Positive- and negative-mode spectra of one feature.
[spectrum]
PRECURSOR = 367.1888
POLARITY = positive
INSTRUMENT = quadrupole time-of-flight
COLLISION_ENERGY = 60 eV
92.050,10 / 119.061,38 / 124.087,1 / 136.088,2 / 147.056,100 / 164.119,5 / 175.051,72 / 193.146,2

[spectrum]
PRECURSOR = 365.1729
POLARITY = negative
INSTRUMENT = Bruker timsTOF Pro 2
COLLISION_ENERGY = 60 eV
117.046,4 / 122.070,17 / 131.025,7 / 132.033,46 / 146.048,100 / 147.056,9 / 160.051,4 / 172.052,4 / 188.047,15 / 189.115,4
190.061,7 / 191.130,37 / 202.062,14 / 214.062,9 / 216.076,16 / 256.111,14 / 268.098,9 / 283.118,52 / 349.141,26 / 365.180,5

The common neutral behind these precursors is 366.1815 from 367.1888 as [M+H]+, 366.1802 from 365.1729 as [M-H]-.
1. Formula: C19H22N6O2
2. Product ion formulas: from the [M+H]+ precursor, 175.051 C9H7N2O2+; 164.119 C9H14N3+; 147.056 C8H7N2O+; 119.061 C7H7N2+; 92.050 C6H6N+
3. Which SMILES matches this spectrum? C1CCc2nnc(C3CCCN(C(=O)c4ccc5c(c4)[nH]c(=O)n5C)C3)n21
